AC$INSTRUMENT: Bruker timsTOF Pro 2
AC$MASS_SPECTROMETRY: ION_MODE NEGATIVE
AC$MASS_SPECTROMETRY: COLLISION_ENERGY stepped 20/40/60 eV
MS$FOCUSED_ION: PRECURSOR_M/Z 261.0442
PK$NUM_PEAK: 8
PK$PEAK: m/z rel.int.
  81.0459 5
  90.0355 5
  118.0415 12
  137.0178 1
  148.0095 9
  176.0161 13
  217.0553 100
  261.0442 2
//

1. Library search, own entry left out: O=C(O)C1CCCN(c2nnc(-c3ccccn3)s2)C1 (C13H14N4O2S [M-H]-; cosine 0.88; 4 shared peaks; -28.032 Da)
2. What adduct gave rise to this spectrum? [M-H]-
3. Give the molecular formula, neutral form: C11H10N4O2S
4. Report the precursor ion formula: C11H9N4O2S-
5. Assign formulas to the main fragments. 217.0553 C10H9N4S-
6. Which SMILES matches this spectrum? O=C(O)C1CN(c2nnc(-c3ccccn3)s2)C1
